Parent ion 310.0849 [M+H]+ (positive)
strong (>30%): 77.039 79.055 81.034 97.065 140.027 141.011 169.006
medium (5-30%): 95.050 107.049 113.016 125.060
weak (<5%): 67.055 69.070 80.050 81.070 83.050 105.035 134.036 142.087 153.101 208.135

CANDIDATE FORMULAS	C15H16ClNO4 (+2.7 ppm), C11H14F3N3O2S (+5.6 ppm), C9H16F4NO4P (+7.5 ppm); 56 CHNOPSFCl formulas within 10 ppm
FORMULA	C15H16ClNO4
PRECURSOR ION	C15H17ClNO4+
RDBE	8
SMILES	c1cc(C(NC(=O)C2CC3CCC2O3)C(=O)O)ccc1Cl
INSTRUMENT	Bruker timsTOF Pro 2
COLLISION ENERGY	40 eV
CCS	172.3
